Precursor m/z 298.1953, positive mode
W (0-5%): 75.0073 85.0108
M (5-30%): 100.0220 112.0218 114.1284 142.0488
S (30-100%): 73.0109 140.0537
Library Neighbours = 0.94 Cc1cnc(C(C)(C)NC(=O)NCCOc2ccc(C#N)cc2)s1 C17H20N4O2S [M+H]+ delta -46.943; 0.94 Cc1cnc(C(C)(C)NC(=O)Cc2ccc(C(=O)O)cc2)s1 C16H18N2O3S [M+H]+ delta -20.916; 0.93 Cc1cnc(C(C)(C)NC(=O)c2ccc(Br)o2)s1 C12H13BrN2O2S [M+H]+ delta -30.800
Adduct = [M+H]+
Formula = C15H27N3OS
Fragments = 140.0537 C7H10NS+, 114.1284 C7H16N+, 100.0220 C4H6NS+
Smiles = CC(C)(C)CC(NC)C(=O)NC(C)(C)c1ncc(C)s1
Instrument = Bruker timsTOF Pro 2
Collision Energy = 60 eV
Ccs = 175.7
